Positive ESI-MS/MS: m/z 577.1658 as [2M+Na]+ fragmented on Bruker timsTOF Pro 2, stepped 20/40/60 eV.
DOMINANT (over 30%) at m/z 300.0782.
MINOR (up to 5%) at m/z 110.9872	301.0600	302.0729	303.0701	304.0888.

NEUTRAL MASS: 277.0885
PRECURSOR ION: C26H30N6NaO4S2+
FORMULA: C13H15N3O2S
RDBE: 8
GROUPS: amide; imide; aniline nitrogen; urea; thioether; benzene ring
SMILES: O=C(CN1CCSc2ccccc21)N1CCNC1=O
